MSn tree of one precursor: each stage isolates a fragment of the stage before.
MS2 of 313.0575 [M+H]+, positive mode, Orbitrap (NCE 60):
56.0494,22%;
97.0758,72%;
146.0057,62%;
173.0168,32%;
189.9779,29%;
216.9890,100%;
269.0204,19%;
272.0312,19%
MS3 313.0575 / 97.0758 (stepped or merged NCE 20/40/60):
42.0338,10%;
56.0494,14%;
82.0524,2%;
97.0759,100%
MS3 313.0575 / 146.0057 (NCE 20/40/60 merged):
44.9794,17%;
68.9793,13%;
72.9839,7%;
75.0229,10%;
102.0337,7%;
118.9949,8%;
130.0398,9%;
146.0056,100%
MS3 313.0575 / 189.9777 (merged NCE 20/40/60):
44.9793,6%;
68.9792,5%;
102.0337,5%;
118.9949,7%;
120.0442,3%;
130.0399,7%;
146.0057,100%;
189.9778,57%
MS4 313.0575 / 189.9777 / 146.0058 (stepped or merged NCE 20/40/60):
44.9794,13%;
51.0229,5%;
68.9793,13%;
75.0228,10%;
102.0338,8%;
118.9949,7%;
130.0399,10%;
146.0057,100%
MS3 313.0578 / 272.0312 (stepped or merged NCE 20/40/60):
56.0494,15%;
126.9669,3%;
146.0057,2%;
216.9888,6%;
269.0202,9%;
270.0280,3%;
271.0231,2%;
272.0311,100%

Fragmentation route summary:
C15H13N4S2+, minus C10H4N2S2 gives C5H9N2+
C15H13N4S2+, minus C2H3N gives C13H10N3S2+
Q: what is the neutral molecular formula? C15H12N4S2
Best-matching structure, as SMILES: c1(C)cc(C)nn1-c1ncnc2scc(-c3cccs3)c12
